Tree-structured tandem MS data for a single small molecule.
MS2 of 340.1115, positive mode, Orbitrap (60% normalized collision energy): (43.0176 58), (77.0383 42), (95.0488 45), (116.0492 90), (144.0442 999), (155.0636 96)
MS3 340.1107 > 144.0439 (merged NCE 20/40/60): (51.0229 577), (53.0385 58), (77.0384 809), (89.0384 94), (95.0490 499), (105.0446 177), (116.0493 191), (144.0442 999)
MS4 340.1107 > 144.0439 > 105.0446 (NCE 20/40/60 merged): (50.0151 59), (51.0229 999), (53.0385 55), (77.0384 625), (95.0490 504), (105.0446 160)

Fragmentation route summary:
C18H18N3O2S+ -(C9H12N2OS)-> C9H6NO+
1. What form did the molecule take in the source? [M+H]+
2. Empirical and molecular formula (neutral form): C18H17N3O2S
3. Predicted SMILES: c1(-c2noc(C)c2C(=O)Nc2nc3c(s2)CCCC3)ccccc1
4. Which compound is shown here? 5-methyl-3-phenyl-N-(4,5,6,7-tetrahydro-1,3-benzothiazol-2-yl)-1,2-oxazole-4-carboxamide
